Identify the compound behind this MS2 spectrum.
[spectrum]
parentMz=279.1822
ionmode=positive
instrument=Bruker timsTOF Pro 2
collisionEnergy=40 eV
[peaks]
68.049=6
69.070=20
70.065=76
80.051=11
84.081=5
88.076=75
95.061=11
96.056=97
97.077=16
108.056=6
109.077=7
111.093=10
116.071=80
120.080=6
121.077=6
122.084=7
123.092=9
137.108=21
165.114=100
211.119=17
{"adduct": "[M+H]+", "formula": "C14H22N4O2", "smiles": "CCC(C(=O)O)N1CCc2nnn(C3CC(C)C3)c2C1"}
